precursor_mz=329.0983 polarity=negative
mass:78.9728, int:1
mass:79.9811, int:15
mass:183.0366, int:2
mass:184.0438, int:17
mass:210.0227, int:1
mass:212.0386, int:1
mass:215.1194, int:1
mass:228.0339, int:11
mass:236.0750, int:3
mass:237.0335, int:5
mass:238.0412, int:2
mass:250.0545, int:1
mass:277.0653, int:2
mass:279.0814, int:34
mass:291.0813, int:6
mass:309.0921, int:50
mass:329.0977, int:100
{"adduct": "[M-H]-", "neutral_mass": "330.1050", "formula": "C14H19FN2O4S", "precursor_ion": "C14H18FN2O4S-", "fragments": "309.0921 C14H17N2O4S-; 291.0813 C14H15N2O3S-; 279.0814 C13H15N2O3S-; 237.0335 C10H9N2O3S-; 184.0438 C8H10NO2S-; 79.9811 H2NO2S-", "smiles": "Cc1cc(S(N)(=O)=O)cc(C(=O)N2CC(F)CC2CO)c1C", "instrument": "Bruker timsTOF Pro 2", "collision_energy": "20/40/60 eV combined", "ccs": "173.6"}
